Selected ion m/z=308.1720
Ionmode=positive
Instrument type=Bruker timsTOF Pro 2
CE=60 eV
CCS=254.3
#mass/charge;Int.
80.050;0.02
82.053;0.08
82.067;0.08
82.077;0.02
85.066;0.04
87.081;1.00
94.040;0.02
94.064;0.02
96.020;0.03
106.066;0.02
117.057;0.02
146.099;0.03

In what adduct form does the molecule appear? [M+H]+. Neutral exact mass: 307.1644. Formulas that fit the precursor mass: C14H21N5O3 (+0.9 ppm), C12H18FN9 (-7.2 ppm), C12H20F3N5O (+8.9 ppm); 14 CHNOPSFCl formulas within 10 ppm. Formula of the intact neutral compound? C14H21N5O3. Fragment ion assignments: 87.081 C5H11O+; 85.066 C5H9O+; 82.053 C4H6N2+. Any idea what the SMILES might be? CCC(C)(OC)c1noc(-c2cn(C3CCOCC3)nn2)n1.
